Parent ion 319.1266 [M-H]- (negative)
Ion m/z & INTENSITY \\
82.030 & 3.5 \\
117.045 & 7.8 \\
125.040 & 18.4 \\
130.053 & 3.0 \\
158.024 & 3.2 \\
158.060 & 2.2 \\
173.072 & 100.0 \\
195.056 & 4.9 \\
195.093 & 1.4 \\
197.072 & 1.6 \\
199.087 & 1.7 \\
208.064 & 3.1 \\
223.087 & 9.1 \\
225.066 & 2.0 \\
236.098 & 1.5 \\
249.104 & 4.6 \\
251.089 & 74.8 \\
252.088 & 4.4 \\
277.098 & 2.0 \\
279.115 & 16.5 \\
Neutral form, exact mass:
320.1336
State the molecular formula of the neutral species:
C17H18F2N2O2
Key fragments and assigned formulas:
279.115 C17H15N2O2-; 223.087 C14H11N2O-; 173.072 C10H9N2O-
Which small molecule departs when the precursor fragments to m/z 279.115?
F2H2
Count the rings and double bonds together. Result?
9
Structure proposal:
c1ccc(-c2nc(C)co2)cc1NC(=O)CC1CCCC1(F)F
Instrument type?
Bruker timsTOF Pro 2
CE:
40 eV
Collision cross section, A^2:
182.0
